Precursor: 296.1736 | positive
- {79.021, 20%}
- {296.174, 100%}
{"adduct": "[M+Na]+", "candidate_formulas": "C16H23N3O (+1.0 ppm), C13H24FN3O2 (-3.2 ppm)", "formula": "C16H23N3O", "precursor_ion": "C16H23N3NaO+", "instrument": "Orbitrap ID-X", "collision_energy": "20% (normalized)"}
